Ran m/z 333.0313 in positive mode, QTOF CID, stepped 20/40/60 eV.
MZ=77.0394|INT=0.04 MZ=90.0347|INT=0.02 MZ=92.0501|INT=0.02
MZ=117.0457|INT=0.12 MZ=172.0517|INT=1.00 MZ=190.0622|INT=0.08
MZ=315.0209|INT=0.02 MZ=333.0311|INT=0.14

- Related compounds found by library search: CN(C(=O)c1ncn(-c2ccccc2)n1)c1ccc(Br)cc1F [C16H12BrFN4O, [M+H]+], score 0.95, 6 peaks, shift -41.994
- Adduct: [M+H]+
- Formula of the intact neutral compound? C15H10Cl2N4O
- Exercise: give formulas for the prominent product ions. 77.0394 C6H5+
- Molecular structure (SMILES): O=C(Nc1cc(Cl)ccc1Cl)c1ncn(-c2ccccc2)n1
